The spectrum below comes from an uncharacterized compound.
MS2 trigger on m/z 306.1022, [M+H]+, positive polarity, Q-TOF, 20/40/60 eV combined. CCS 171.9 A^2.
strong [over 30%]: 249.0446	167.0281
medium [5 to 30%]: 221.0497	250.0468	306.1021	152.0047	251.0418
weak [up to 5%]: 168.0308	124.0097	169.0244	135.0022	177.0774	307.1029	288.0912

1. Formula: C13H15N5O2S
2. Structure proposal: COc1ccc(-n2cnnc2SCC(=O)NC2CC2)cn1
